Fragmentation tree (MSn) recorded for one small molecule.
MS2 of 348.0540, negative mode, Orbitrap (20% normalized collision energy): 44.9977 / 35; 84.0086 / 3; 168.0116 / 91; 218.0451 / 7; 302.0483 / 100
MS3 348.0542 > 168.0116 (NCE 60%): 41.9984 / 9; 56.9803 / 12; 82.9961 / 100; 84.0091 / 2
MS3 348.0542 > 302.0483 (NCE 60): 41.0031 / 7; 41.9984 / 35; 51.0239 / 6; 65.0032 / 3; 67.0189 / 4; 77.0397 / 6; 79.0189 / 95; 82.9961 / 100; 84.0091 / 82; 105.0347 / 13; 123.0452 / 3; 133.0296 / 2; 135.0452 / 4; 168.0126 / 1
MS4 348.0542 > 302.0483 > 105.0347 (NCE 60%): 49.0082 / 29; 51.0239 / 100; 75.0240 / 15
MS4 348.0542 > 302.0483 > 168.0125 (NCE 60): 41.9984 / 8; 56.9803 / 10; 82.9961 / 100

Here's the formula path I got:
C16H14NO6S- -(C9H8O4)-> C7H6NO2S-
C16H14NO6S- -(CH2O2)-> C15H12NO4S- -(C8H7NO3S)-> C7H5O-
C16H14NO6S- -(CH2O2)-> C15H12NO4S- -(C8H6O2)-> C7H6NO2S-
Q: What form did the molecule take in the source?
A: [M+HCOO]-
Q: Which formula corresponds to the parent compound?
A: C15H13NO4S
Q: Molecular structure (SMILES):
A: O=C(NCC(O)c1ccc(-c2ccco2)o1)c1cccs1
